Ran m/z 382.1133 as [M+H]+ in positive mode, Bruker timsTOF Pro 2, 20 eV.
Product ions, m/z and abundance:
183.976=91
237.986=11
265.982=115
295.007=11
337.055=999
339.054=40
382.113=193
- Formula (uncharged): C17H24BrN3O2
- Putative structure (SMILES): CC(C)N1CC(C(=O)Nc2ccc(CN(C)C)c(Br)c2)CC1=O
